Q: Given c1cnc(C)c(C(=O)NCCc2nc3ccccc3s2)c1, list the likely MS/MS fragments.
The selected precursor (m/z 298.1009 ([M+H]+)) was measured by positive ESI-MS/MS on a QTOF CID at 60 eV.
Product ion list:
5-30% | 120.0452 [C7H6NO+] / 136.0223 [C7H6NS+]
above 30% of base peak | 92.0505 [C6H6N+] / 109.0115 / 162.0378 [C9H8NS+]
Collision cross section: 169.4
